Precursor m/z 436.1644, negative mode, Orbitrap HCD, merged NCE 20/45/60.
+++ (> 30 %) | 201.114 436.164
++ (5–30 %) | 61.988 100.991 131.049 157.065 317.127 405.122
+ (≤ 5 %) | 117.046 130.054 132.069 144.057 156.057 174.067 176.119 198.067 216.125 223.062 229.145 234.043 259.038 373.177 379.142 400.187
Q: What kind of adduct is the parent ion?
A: [M-H]-
Q: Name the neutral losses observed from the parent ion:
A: CH5N (methylamine) to 405.122
Q: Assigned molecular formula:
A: C22H24ClN7O
Q: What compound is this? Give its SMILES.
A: CNC(=O)c1ccccc1Nc1nc(Nc2ccc(N3CCNCC3)cc2)ncc1Cl
